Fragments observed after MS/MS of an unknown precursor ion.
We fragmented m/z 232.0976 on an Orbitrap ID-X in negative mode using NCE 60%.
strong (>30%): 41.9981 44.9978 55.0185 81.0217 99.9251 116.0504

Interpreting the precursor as [M-H]- gives M = 232.0976 + 1.0073, i.e. 233.1049 Da.
Note: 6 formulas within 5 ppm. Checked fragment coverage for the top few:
C13H15NO3 -1.4 ppm, 82%
C8H16ClN5O +2.3 ppm, 57%
C7H16N5O2P +3.1 ppm, 82%
C6H15N7OS -4.3 ppm, 57%
Parsimony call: C13H15NO3 (-1.4 ppm, RDBE 7) beats C7H16N5O2P, which covers the fragments equally but needs more heteroatom kinds.
Reading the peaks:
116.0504 C8H6N-, loss of C5H8O3
81.0217 C4H3NO-, loss of C9H11O2
55.0185 C3H3O-, loss of C10H11NO2
44.9978 CHO2-, loss of C12H13NO
41.9981 CNO-, loss of C12H14O2; cyanate
Give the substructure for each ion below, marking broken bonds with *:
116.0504 *N(*)Cc1ccc(C)cc1
81.0217 *C1CC(=O)N(*)C1
All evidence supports C13H15NO3 with the connectivity Cc1ccc(CN2CC(C(=O)O)CC2=O)cc1.
